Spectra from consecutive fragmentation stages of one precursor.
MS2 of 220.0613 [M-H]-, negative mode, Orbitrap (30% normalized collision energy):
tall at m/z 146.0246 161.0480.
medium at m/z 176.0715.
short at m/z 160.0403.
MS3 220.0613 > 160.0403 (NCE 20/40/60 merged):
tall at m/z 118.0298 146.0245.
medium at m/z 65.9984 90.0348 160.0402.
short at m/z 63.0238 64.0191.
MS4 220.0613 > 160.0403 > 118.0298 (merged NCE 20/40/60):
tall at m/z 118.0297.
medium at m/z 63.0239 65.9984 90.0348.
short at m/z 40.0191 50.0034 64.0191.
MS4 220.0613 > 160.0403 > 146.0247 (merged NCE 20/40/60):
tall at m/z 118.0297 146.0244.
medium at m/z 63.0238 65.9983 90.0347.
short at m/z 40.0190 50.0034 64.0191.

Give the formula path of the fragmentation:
C11H10NO4- -(C2H4O2)-> C9H6NO2- -(C2H2O)-> C7H4NO-
C11H10NO4- -(C2H4O2)-> C9H6NO2- -(CH2)-> C8H4NO2-
FORMULA	C11H11NO4
CLASS	Indoles and derivatives
SMILES	COc1cc2cc(C(=O)O)[nH]c2cc1OC
